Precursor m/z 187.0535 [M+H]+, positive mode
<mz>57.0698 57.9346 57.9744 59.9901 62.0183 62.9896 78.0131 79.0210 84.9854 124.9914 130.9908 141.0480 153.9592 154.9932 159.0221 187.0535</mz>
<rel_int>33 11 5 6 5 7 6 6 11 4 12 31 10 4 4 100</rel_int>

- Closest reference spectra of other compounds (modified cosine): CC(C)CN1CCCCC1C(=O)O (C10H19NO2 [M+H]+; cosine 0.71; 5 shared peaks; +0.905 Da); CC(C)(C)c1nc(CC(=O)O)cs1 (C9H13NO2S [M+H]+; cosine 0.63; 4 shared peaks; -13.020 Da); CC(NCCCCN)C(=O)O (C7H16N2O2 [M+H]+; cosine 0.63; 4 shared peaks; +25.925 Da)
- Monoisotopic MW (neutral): 186.0463
- What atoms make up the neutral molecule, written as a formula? C7H10N2O2S
- SMILES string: CC(C)(C)c1nnc(C(=O)O)s1
- Exam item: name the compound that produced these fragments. 5-tert-Butyl-1,3,4-thiadiazole-2-carboxylic acid
- Which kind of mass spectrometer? Orbitrap ID-X, MSn scans merged into one pseudo-MS2
- Which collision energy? merged NCE 20/30/40/60
